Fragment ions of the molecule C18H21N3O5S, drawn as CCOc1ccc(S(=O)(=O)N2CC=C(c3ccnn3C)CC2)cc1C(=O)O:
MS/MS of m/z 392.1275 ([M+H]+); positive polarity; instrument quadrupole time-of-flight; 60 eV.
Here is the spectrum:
80.0504	14
95.0609	15
119.0608	16
121.0765	39
135.0923	44
137.0239	20
148.0875	100
162.1034	17
